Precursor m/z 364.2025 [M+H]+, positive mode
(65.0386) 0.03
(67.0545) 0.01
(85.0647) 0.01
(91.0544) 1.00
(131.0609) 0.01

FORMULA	C22H25N3O2
FRAGMENTS	91.0544 C7H7+
SMILES	c1ccc(CN(CC2CCCO2)C(=O)CCn2cnc3ccccc32)cc1
NAME	3-(1H-1,3-benzodiazol-1-yl)-N-benzyl-N-[(oxolan-2-yl)methyl]propanamide
INSTRUMENT	Bruker timsTOF Pro 2
COLLISION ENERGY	60 eV
CCS	184.0
